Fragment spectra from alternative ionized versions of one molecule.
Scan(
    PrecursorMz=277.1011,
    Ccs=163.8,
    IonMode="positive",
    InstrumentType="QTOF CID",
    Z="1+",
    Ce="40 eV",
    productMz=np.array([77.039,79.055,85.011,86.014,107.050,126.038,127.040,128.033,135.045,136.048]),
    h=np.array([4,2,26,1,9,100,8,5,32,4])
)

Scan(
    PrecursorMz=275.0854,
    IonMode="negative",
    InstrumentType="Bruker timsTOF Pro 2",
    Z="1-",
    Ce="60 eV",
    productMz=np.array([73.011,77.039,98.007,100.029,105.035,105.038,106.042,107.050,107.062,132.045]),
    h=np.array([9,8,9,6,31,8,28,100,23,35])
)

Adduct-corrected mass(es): 276.0938 from 277.1011 as [M+H]+; 276.0927 from 275.0854 as [M-H]-.
Q: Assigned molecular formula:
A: C14H16N2O2S
Q: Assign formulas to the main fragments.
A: from the [M+H]+ precursor, 135.045 C8H7O2+; 126.038 C6H8NS+; 107.050 C7H7O+; 77.039 C6H5+
Q: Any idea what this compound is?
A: 2-hydroxy-5-methyl-N-[1-(2-methyl-1,3-thiazol-4-yl)ethyl]benzamide
Q: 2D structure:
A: c1cc(C)cc(C(=O)NC(C)c2csc(C)n2)c1O
